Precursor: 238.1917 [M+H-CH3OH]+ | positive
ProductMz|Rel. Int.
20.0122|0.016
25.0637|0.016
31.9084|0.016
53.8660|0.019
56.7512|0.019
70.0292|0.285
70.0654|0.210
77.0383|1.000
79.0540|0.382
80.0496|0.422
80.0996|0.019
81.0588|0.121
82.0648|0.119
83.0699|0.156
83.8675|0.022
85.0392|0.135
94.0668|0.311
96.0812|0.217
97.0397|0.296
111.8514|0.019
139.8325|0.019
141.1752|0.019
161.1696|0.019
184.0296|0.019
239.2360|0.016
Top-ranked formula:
C14H27N3O2
Structure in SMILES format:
CCC(CC)(CNC(=O)N1CC2CCC2(N)C1)OC
Instrument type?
Bruker timsTOF Pro 2
Energy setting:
60 eV
CCS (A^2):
157.6
